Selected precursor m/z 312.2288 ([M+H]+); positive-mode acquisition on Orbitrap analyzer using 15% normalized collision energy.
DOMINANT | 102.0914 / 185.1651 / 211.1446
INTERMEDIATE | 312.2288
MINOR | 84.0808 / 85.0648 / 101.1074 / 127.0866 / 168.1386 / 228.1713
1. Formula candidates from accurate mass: C9H29N9OS (-0.2 ppm), C13H30FN3O4 (-1.6 ppm), C16H29N3O3 (+2.0 ppm), C14H31F2N3S (+2.7 ppm), C11H30ClN7O (+4.8 ppm)
2. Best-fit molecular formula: C16H29N3O3
3. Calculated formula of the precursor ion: C16H30N3O3+
4. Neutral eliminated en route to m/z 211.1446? C5H11NO
5. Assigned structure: CC(C)CC(=O)N1CCC(NC(=O)NC2CCOCC2)CC1
